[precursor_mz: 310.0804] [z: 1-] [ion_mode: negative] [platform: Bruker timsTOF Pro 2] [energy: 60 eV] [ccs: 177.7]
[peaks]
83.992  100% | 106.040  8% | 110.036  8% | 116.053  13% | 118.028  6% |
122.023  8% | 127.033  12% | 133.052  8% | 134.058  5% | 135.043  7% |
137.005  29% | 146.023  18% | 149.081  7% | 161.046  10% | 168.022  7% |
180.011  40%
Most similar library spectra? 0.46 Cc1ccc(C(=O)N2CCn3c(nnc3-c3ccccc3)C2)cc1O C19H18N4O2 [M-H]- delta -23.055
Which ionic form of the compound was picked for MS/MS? [M-H]-
Formulas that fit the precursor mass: C12H17N5OS2 (+0.7 ppm), C16H16ClF2NO (-3.8 ppm), C9H18ClF4N3S (+9.9 ppm); 51 CHNOPSFCl formulas within 10 ppm
Determine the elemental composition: C12H17N5OS2
Structure, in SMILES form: CN(Cc1nccs1)C(=O)Nc1nnc(C(C)(C)C)s1
